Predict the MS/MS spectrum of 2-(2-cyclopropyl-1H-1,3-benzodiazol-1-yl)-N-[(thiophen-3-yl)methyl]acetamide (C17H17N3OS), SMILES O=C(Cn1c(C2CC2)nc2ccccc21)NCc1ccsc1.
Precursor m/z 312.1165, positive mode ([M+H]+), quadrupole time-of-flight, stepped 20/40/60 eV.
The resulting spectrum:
high [>30%]: 312.117 97.011 159.092. mid [5-30%]: 157.077 171.092 216.114 156.069. low [<5%]: 131.061 92.050 199.087 85.011 132.068.
